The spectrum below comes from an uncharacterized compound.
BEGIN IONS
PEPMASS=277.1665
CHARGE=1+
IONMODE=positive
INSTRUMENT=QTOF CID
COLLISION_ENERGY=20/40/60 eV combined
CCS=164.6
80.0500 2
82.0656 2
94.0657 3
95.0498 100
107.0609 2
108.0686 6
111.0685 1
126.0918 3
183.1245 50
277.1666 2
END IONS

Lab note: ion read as [M+H]+, so M = 277.1665 - 1.0073 = 276.1592 Da.
8 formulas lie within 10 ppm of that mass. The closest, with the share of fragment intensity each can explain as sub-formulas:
C11H21FN4O3 -2.0 ppm, 99%
C14H20N4O2 +2.2 ppm, 100%
C12H25N2O3P -3.8 ppm, 99%
C9H21ClN8 +5.3 ppm, 99%
Coverage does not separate C14H20N4O2 from C9H21ClN8; the formula is C14H20N4O2 (+2.2 ppm, RDBE 7).
Assign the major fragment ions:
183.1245 C8H15N4O+, loss of C6H6O
108.0686 C6H8N2+, loss of C8H13N2O2
95.0498 C6H7O+, loss of C8H14N4O
94.0657 C6H8N+, loss of C8H13N3O2
Structural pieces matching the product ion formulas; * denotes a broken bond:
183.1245 *N1CC(OC)C(c2cn(C)nn2)C1
95.0498 *Cc1ccc(C)o1
Hit: 4-[(3S,4S)-4-methoxy-1-[(5-methylfuran-2-yl)methyl]pyrrolidin-3-yl]-1-methyl-1H-1,2,3-triazole, C14H20N4O2, COC1CN(Cc2ccc(C)o2)CC1c1cn(C)nn1
